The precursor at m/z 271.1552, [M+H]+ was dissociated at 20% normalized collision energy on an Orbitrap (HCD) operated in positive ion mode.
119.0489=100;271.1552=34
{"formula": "C15H18N4O", "name": "5-methyl-3-[1-(2-methylbenzoyl)pyrrolidin-3-yl]-1H-1,2,4-triazole", "smiles": "Cc1nc(C2CCN(C(=O)c3ccccc3C)C2)n[nH]1"}
